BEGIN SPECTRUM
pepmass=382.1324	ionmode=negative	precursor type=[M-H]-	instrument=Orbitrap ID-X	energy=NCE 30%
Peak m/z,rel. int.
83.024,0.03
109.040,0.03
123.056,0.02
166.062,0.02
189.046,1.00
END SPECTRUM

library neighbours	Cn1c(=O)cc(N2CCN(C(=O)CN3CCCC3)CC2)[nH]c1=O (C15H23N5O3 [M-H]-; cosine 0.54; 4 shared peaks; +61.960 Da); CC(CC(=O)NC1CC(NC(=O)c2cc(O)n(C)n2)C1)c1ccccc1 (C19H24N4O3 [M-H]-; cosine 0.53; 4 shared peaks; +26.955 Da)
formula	C19H18FN5O3
precursor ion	C19H17FN5O3-
fragments	109.040 C5H5N2O-
groups	amide, benzene ring, pyrimidine, aryl fluoride
smiles	c1cc(-c2ccc(=O)n(CCNC(=O)Cn3cnc(C)cc3=O)n2)ccc1F
